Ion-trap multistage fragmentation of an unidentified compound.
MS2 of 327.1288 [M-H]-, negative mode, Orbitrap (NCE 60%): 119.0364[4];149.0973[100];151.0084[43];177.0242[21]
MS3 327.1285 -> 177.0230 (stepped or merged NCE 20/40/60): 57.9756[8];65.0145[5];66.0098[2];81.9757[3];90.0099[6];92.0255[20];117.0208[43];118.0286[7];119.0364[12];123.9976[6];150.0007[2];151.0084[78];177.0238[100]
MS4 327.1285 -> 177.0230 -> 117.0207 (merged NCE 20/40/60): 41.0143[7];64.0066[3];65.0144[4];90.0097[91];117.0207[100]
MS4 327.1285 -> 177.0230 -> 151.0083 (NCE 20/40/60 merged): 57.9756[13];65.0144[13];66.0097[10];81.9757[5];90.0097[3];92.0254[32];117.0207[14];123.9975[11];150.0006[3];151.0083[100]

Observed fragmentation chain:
C17H19N4OS- -(C10H14O)-> C7H5N4S- -(C2H4S)-> C5HN4-
C17H19N4OS- -(C10H14O)-> C7H5N4S- -(C2H2)-> C5H3N4S-
- Neutral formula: C17H20N4OS
- Deduced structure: Cc1ccc(C(C)C)c(OCCSc2ncnc3nc[nH]c23)c1
